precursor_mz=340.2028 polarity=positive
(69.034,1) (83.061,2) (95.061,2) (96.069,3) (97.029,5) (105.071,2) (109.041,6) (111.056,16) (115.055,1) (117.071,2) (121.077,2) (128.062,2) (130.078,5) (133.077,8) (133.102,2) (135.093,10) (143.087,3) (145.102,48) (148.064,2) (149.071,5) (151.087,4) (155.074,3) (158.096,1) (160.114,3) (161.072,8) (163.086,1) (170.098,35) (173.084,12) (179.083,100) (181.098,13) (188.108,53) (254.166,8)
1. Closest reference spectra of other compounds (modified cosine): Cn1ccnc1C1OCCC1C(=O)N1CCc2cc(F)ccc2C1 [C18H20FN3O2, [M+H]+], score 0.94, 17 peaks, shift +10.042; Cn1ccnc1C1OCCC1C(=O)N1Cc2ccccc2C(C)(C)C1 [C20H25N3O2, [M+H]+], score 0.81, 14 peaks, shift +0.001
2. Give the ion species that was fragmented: [M+H]+
3. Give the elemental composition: C20H25N3O2
4. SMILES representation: Cc1cc(C)c2c(c1)CN(C(=O)C1CCOC1c1nccn1C)CC2
5. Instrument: Bruker timsTOF Pro 2
6. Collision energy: 40 eV
7. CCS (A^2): 185.2
